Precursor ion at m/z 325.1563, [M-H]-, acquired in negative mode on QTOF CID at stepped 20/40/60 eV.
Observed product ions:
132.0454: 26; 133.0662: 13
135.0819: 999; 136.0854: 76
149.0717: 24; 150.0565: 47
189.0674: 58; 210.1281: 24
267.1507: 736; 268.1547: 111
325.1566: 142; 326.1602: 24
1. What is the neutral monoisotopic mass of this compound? 326.1630
2. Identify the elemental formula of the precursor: C19H21N2O3-
3. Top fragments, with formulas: 267.1507 C17H19N2O-; 189.0674 C10H9N2O2-; 135.0819 C9H11O-
4. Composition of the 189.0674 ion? C10H9N2O2-
5. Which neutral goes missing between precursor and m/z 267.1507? C2H2O2
6. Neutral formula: C19H22N2O3
7. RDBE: 10
8. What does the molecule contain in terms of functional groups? amide; benzene ring
9. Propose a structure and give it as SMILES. CNC(=O)c1cccc(NC(=O)COc2c(C)ccc(C)c2C)c1
10. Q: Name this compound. N-methyl-3-[2-(2,3,6-trimethylphenoxy)acetamido]benzamide
